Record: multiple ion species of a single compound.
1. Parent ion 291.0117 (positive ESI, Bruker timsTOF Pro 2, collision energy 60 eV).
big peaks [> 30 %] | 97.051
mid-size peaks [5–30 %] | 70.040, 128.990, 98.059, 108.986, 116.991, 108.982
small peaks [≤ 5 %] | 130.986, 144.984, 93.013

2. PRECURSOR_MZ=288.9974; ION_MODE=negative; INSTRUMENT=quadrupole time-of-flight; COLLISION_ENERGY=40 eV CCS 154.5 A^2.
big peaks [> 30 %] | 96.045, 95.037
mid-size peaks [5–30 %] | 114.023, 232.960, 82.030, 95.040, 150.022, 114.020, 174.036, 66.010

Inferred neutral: 290.0044 from 291.0117 as [M+H]+; 290.0047 from 288.9974 as [M-H]-
1. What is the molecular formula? C9H8ClFN4O2S
2. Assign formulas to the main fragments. from the [M+H]+ precursor, 128.990 C6H3ClF+; 108.982 C6H2Cl+; 97.051 C3H5N4+; 70.040 C2H4N3+
3. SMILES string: Cn1ncnc1NS(=O)(=O)c1ccc(F)cc1Cl
